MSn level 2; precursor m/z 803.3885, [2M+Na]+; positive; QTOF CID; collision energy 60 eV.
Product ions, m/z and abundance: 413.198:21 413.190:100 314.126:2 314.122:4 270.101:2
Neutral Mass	390.2016
Formula	C18H26N6O4
Rdbe	9
Smiles	CC(NC(=O)CCCn1cnc2c1c(=O)n(C)c(=O)n2C)C(=O)N1CCCC1
